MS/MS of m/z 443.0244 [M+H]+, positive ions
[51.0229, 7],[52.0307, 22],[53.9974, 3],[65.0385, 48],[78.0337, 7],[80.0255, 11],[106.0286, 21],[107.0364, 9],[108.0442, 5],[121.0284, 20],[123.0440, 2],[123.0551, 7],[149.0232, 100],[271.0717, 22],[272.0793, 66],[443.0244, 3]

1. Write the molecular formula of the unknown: C20H15BrN2O5
2. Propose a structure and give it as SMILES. o1c(C=NNC(=O)c2ccc3c(c2)OCO3)ccc1COc1ccc(Br)cc1
3. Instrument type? Orbitrap ID-X, MSn scans merged into one pseudo-MS2
4. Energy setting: stepped or merged NCE 20/30/40/60
